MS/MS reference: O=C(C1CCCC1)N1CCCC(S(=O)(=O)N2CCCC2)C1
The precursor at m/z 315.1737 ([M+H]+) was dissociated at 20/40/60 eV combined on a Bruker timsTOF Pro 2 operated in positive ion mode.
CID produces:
major, 30-100%: m/z 315.174 [C15H27N2O3S+] 219.117 [C9H19N2O2S+] 180.139 [C11H18NO+] 84.082 [C5H10N+]
moderate, 5-30%: m/z 244.102 [C11H18NO3S+]
minor, 0-5%: m/z 97.065 [C6H9O+] 69.071 [C5H9+]
CCS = 255.2
